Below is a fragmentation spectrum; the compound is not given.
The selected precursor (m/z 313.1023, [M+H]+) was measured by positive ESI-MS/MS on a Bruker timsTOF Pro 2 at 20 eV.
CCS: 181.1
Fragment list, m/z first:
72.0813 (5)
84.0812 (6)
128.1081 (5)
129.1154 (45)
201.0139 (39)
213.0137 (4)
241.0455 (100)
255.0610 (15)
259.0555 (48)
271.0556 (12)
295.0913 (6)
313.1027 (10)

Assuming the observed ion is [M+H]+, M is 313.1023 - 1.0073 = 312.0950 Da.
Of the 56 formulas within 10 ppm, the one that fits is C14H17FN2O3S (+2.0 ppm, RDBE 7).
Observed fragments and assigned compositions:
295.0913 C14H16FN2O2S+, loss of water (H2O)
271.0556 C11H12FN2O3S+, loss of C3H6
259.0555 C10H12FN2O3S+, loss of C4H6
255.0610 C11H12FN2O2S+, loss of C3H6O
241.0455 C10H10FN2O2S+, loss of C4H8O
201.0139 C7H6FN2O2S+, loss of C7H12O
129.1154 C7H15NO+, loss of C7H3FNO2S
Cleavage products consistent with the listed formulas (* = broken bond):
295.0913 *C(C)CN(CC(*)CC)S(=O)(=O)c1cccc(F)c1C#N
259.0555 *OC(C)CN(*)S(=O)(=O)c1cccc(F)c1C#N
241.0455 *C(C)CN(*)S(=O)(=O)c1cccc(F)c1C#N
201.0139 *N(*)S(=O)(=O)c1cccc(F)c1C#N
The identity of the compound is CCC1CN(S(=O)(=O)c2cccc(F)c2C#N)CC(C)O1, formula C14H17FN2O3S.
